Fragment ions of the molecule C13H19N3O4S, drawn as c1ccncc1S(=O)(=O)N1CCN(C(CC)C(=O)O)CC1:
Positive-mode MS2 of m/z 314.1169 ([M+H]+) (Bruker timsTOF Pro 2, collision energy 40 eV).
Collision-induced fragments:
70.064:5 72.081:6 82.065:5 83.060:6 84.068:15 84.081:32 86.096:10 96.081:4 97.077:35 98.097:20 99.092:33 102.092:4 123.092:14 125.107:18 126.115:28 127.123:100 130.086:9 139.055:12 169.098:10 268.112:36
CCS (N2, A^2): 170.2
